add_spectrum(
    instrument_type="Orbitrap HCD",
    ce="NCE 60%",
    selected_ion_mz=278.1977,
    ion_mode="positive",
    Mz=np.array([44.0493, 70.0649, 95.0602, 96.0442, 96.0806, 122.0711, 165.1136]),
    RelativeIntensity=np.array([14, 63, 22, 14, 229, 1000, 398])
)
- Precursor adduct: [M+H]+
- Calculate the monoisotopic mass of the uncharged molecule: 277.1903
- Precursor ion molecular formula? C14H24N5O+
- Identify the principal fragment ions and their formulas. 165.1136 C8H13N4+, 122.0711 C6H8N3+, 96.0806 C6H10N+
- Suggest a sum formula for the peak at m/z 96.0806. C6H10N+
- Identify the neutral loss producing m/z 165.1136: C6H11NO
- State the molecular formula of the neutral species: C14H23N5O
- Rings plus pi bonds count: 6
- Contained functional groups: amide, tertiary amine, piperidine
- Name: 1-(piperidin-1-yl)-2-[4-(4H-1,2,4-triazol-3-yl)piperidin-1-yl]ethan-1-one
- Structure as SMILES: C1CCCCN1C(=O)CN1CCC(c2ncn[nH]2)CC1
